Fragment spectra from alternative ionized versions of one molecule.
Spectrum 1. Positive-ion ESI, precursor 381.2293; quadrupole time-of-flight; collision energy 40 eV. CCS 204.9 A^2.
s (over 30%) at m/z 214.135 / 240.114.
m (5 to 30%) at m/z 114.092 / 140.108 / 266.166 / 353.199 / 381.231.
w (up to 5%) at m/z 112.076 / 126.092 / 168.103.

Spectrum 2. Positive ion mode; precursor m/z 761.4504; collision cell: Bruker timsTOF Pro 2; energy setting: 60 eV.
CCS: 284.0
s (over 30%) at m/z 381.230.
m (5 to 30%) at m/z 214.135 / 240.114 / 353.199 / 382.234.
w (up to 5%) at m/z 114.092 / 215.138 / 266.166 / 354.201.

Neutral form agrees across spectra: 380.2220 from 381.2293 as [M+H]+, 380.2216 from 761.4504 as [2M+H]+.
{"formula": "C22H28N4O2", "fragments": "from the [M+H]+ precursor, 266.166 C17H20N3+, 240.114 C14H14N3O+, 214.135 C13H16N3+, 140.108 C8H14NO+, 114.092 C6H12NO+", "smiles": "O=C(Nc1ccc(-c2ncc3n2CCCC3)cc1)C1(N2CCOCC2)CCC1"}
